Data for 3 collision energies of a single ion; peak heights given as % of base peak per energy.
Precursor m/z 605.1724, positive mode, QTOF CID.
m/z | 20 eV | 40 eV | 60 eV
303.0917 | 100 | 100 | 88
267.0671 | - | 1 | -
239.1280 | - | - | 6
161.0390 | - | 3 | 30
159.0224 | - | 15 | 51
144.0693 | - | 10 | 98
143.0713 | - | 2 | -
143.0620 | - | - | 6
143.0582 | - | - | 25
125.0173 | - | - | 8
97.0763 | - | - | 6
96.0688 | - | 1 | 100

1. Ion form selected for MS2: [2M+H]+
2. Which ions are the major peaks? 159.0224 C5H7N2O2S+, 144.0693 C9H8N2+, 96.0688 C5H8N2+
3. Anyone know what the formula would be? C14H14N4O2S
4. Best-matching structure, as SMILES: Cc1n[nH]c(C)c1S(=O)(=O)N1CCc2ccc(C#N)cc21
5. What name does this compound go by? 1-[(3,5-dimethyl-1H-pyrazol-4-yl)sulfonyl]-2,3-dihydro-1H-indole-6-carbonitrile
